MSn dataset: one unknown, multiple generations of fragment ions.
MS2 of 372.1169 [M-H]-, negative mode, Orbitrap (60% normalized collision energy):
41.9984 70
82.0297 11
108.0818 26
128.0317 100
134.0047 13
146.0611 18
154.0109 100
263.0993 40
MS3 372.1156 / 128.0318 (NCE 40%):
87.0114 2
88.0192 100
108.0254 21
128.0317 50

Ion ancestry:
C19H16F2N3O3-, minus C13H12N2O3 gives C6H4F2N-
Q: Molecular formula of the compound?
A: C19H17F2N3O3
Q: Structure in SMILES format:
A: C#CCNC(=O)C(=O)c1c(C)c(C(=O)Nc2ccc(F)c(F)c2)n(C)c1C
Q: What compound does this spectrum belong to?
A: GLP-26
